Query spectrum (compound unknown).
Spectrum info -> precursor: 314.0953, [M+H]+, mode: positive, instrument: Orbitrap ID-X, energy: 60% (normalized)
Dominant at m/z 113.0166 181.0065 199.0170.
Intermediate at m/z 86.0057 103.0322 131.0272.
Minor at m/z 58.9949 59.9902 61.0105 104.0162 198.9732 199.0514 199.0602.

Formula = C16H15N3O2S
Smiles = CC1Cc2ccccc2N1C(=O)c1cnc2n(c1=O)CCS2
